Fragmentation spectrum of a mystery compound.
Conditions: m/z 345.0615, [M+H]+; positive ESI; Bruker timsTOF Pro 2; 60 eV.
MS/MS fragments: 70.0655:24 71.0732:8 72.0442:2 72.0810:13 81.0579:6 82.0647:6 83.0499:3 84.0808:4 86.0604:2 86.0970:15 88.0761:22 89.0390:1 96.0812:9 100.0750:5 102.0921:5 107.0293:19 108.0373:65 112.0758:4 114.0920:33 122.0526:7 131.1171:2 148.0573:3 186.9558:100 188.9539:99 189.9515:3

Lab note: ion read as [M+H]+, so M = 345.0615 - 1.0073 = 344.0542 Da.
The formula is C14H18BrFN2O2 (+1.9 ppm, RDBE 6).
Interpreting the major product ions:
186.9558 C7H5BrF+, loss of C7H14N2O2
114.0920 C6H12NO+, loss of C8H7BrFNO
108.0373 C7H5F+, loss of C7H14BrN2O2
88.0761 C4H10NO+, loss of C10H9BrFNO
70.0655 C4H8N+, loss of C10H11BrFNO2
Matched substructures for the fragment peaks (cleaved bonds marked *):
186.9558 *Cc1ccc(F)c(Br)c1
114.0920 *CC1CN(C)CCO1
108.0373 *Cc1ccc(F)c(*)c1
88.0761 *CN(C)CCO*
Result: 2-(3-bromo-4-fluorophenyl)-N-[(4-methylmorpholin-2-yl)methyl]acetamide | C14H18BrFN2O2 | CN1CCOC(CNC(=O)Cc2ccc(F)c(Br)c2)C1
Stereo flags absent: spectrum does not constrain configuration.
